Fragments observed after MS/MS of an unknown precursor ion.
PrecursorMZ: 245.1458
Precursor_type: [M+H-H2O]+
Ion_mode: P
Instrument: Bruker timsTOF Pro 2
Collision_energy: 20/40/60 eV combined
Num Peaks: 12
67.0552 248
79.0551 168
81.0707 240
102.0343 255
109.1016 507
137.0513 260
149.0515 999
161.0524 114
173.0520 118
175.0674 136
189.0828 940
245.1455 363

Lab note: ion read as [M+H-H2O]+, so M = 245.1458 + 17.0033 = 262.1491 Da.
Accurate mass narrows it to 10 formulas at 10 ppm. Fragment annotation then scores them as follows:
C12H20F2N2O2 -0.7 ppm, 32%
C13H24FO2P -2.7 ppm, 36%
C14H24ClFO -3.4 ppm, 29%
C15H19FN2O +3.6 ppm, 100%
The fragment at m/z 102.0343 argues against C13H24FO2P, since only C15H19FN2O gives a fit, namely C7H4N+.
The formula C15H19FN2O best accounts for the observed fragments, at +3.6 ppm and RDBE 7.
Fragments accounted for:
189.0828 C11H10FN2+, loss of C4H8
149.0515 C8H6FN2+, loss of C7H12
137.0513 C7H6FN2+, loss of C8H12
109.1016 C8H13+, loss of C7H5FN2
102.0343 C7H4N+, loss of C8H14FN
Everything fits CC(C)C(O)C1(CNc2ccc(C#N)cc2F)CC1, a C15H19FN2O molecule.
